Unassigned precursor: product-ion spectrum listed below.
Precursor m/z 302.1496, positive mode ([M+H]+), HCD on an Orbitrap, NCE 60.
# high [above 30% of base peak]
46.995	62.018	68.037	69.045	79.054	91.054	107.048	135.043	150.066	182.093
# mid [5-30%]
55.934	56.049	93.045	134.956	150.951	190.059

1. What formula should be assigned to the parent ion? C16H20N3O3+
2. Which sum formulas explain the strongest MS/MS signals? 182.093 C8H12N3O2+; 150.066 C7H8N3O+; 135.043 C6H5N3O+; 107.048 C5H5N3+; 93.045 C5H5N2+; 91.054 C7H7+; 79.054 C6H7+; 56.049 C3H6N+
3. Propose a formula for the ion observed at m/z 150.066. C7H8N3O+
4. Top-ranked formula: C16H19N3O3
5. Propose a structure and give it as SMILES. COCc1nc(OC)cc(N2CC(O)(c3ccccc3)C2)n1
